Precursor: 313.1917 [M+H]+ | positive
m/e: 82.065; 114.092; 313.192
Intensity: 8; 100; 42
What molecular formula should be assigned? C19H24N2O2. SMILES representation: COC1CC(C(=O)NCCc2ccc3ccccc3c2)N(C)C1. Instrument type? Bruker timsTOF Pro 2. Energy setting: 20 eV. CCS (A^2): 172.5.
